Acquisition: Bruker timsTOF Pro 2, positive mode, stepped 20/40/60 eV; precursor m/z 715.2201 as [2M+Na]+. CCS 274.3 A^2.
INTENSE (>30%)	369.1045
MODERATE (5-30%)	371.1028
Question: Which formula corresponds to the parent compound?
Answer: C18H19FN2O2S
